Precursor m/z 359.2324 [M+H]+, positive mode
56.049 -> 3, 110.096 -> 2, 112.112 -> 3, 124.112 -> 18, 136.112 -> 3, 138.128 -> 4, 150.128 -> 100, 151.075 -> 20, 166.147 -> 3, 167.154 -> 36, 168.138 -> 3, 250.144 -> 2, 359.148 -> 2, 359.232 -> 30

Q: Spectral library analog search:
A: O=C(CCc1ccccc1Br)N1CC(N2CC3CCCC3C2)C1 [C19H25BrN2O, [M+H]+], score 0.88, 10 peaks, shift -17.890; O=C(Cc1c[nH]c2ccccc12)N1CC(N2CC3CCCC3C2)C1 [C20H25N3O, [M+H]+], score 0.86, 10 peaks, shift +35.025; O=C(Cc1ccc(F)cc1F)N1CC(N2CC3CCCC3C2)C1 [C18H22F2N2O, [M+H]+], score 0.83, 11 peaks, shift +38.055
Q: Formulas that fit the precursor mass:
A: C18H34ClF3O (+0.3 ppm), C19H32F2N2S (-0.8 ppm), C21H30N2O3 (-1.4 ppm); 15 CHNOPSFCl formulas within 5 ppm
Q: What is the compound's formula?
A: C21H30N2O3
Q: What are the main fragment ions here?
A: 167.154 C10H19N2+; 166.147 C10H18N2+; 151.075 C9H11O2+; 150.128 C10H16N+; 138.128 C9H16N+; 136.112 C9H14N+; 124.112 C8H14N+
Q: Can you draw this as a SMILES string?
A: COc1ccc(CCC(=O)N2CC(N3CC4CCCC4C3)C2)c(OC)c1
Q: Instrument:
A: Orbitrap ID-X
Q: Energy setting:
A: NCE 30%
